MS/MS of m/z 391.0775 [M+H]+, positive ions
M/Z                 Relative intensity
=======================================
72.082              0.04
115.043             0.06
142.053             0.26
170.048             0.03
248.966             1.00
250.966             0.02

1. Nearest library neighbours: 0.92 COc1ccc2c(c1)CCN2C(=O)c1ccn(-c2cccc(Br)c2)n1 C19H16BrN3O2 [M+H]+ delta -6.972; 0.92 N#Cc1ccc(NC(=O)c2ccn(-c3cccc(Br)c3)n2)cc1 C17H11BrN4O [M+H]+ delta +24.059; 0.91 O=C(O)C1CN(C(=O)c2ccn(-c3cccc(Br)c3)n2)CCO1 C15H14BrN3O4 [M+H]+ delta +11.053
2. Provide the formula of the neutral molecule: C17H19BrN4O2
3. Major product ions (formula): 248.966 C10H6BrN2O+, 170.048 C10H6N2O+, 142.053 C9H6N2+, 72.082 C4H10N+
4. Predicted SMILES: CC(NC(=O)c1ccn(-c2cccc(Br)c2)n1)C(=O)N1CCCC1
5. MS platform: Bruker timsTOF Pro 2
6. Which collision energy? 60 eV
7. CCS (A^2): 191.4
